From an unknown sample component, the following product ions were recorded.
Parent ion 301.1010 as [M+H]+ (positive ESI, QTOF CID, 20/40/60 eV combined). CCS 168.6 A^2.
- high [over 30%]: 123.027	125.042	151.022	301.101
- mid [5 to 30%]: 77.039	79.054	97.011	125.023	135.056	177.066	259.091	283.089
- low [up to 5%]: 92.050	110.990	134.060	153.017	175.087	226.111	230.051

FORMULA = C16H16N2O2S
SMILES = CC(=O)Nc1cccc(NC(=O)c2sccc2C2CC2)c1
